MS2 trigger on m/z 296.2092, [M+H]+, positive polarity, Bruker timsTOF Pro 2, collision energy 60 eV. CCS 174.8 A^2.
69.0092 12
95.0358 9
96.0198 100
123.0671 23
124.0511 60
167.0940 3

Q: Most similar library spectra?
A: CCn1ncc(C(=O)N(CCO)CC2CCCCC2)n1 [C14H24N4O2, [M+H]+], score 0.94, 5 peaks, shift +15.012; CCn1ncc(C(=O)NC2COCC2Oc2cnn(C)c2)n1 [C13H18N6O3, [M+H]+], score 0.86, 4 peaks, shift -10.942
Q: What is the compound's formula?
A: C14H25N5O2
Q: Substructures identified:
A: amide, alcohol, tertiary amine, piperazine
Q: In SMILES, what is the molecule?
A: CCn1ncc(C(=O)N2CCN(CC(C)(C)O)CC2C)n1
